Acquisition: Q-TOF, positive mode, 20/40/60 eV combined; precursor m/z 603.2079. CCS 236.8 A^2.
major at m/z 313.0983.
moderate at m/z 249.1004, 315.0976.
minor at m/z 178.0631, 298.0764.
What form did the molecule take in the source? [2M+Na]+. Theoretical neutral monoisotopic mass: 290.1089. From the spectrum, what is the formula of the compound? C15H18N2O2S. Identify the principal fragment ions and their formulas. 313.0983 C15H18N2NaO2S+, 249.1004 C14H14N2NaO+. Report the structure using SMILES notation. CS(=O)CCNC(=O)NCc1ccc2ccccc2c1. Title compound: 3-(2-methanesulfinylethyl)-1-[(naphthalen-2-yl)methyl]urea.
